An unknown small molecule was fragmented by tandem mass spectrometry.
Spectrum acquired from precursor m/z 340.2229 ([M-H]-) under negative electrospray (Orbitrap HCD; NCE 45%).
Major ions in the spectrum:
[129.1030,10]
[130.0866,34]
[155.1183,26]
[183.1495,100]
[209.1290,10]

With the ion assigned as [M-H]-, the free molecule has mass 340.2229 + 1.0073 = 341.2302.
formula_candidates=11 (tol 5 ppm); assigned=C17H31N3O4; error=-3.8 ppm; rdbe=4
The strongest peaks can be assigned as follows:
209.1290 C11H17N2O2-, loss of C6H13NO2
183.1495 C10H19N2O-, loss of C7H11NO3
155.1183 C8H15N2O-, loss of C9H15NO3
130.0866 C6H12NO2-, loss of C11H18N2O2
129.1030 C6H13N2O-, loss of C11H17NO3
From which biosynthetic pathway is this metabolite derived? Amino acids and Peptides; Small peptides
Where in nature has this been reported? Bacillus cereus
Final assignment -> diprotin A, C17H31N3O4, CCC(C)C(N)C(=O)N1CCCC1C(=O)NC(C(=O)O)C(C)CC
